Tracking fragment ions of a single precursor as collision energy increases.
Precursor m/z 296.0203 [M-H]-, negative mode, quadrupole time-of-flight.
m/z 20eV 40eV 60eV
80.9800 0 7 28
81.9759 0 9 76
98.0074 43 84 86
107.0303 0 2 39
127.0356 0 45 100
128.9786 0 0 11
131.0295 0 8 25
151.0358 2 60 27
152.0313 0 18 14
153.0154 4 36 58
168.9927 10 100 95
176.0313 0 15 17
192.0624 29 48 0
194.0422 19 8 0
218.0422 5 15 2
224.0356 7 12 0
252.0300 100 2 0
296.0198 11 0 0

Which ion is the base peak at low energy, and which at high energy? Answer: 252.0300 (C12H8F2NOS-) and 127.0356 (C7H5F2-), respectively.
formula	C13H9F2NO3S
smiles	O=C(O)c1csc(NC(=O)Cc2ccc(F)c(F)c2)c1
name	5-[2-(3,4-difluorophenyl)acetamido]thiophene-3-carboxylic acid
